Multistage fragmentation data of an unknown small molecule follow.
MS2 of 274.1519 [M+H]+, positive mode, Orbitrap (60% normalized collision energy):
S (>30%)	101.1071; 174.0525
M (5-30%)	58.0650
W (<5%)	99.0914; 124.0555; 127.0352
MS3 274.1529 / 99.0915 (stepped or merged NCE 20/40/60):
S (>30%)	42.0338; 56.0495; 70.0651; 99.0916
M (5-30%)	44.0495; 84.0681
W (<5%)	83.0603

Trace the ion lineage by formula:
C13H19F3N3+, minus C8H8F3N gives C5H11N2+
Q: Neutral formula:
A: C13H18F3N3
Q: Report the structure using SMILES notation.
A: CN1CCN(Cc2ccc(N)cc2C(F)(F)F)CC1
